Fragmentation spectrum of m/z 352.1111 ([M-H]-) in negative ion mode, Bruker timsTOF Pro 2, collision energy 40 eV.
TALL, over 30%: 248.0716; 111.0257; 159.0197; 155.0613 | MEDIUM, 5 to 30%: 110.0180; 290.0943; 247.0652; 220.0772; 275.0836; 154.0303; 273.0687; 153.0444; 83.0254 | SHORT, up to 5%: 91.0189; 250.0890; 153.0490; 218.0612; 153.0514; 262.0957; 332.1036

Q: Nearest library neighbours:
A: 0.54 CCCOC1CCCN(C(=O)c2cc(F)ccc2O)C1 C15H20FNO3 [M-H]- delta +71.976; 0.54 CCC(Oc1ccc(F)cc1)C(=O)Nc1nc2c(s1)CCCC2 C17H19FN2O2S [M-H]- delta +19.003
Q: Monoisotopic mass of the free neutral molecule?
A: 353.1176
Q: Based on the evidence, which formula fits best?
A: C19H16FN3O3
Q: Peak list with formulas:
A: 154.0303 C10H4NO-; 111.0257 C6H4FO-; 91.0189 C6H3O-; 83.0254 C3H3N2O-
Q: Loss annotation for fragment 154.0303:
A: C9H11FN2O2
Q: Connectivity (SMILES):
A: Cc1nnc(C2Cc3ccccc3CN2C(=O)c2c(O)cccc2F)o1
Q: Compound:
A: 3-fluoro-2-[3-(5-methyl-1,3,4-oxadiazol-2-yl)-1,2,3,4-tetrahydroisoquinoline-2-carbonyl]phenol
